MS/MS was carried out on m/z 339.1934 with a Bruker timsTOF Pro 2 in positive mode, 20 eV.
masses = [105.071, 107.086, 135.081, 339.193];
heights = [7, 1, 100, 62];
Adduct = [M+H]+
Neutral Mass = 338.1855
Formula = C18H22N6O
Groups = methoxy, tertiary amine, benzene ring, piperazine
Smiles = c1cc2nncn2nc1N1CCN(Cc2cc(C)ccc2OC)CC1
Name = 1-[(2-methoxy-5-methylphenyl)methyl]-4-{[1,2,4]triazolo[4,3-b]pyridazin-6-yl}piperazine
